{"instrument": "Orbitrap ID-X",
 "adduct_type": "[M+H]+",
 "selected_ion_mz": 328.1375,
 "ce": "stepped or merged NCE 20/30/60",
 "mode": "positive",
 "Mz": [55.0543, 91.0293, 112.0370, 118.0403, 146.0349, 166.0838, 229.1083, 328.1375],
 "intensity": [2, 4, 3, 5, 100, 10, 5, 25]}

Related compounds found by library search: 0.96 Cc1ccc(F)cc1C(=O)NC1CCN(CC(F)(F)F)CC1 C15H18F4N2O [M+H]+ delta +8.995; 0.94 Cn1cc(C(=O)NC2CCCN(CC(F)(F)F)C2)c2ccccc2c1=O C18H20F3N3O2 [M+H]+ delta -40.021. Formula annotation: C14H16F3N5O. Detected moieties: amide, tertiary amine, piperidine, pyrazole, trifluoromethyl. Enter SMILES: c1nccn2ncc(C(=O)NC3CCN(CC(F)(F)F)CC3)c12.
